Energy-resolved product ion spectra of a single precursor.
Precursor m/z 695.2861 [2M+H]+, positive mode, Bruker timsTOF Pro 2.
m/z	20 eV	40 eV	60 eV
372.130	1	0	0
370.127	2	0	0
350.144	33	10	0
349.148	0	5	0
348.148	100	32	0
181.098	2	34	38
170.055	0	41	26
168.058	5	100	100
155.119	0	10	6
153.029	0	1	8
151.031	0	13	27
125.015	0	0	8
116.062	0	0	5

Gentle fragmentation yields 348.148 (C18H23ClN3O2+) as the main ion, while stronger fragmentation makes 168.058 (C9H11ClN+) the main ion.
1. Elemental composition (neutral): C18H22ClN3O2
2. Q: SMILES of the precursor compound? Cc1noc(C)c1CCCNC(=O)NC1CC1c1cccc(Cl)c1
3. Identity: 3-[2-(3-chlorophenyl)cyclopropyl]-1-[3-(3,5-dimethyl-1,2-oxazol-4-yl)propyl]urea
